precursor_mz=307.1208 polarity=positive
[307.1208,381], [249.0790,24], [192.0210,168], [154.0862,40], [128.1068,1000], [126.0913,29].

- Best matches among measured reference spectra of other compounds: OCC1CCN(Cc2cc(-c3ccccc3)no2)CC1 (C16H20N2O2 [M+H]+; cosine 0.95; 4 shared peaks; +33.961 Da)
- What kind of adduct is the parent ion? [M+H]+
- Molecular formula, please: C16H19ClN2O2
- Give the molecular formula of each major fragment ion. 192.0210 C10H7ClNO+, 128.1068 C7H14NO+
- Resolved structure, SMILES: CC1CN(Cc2cc(-c3ccc(Cl)cc3)no2)C(C)CO1
- Instrument: Orbitrap ID-X
- Which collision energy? NCE 20
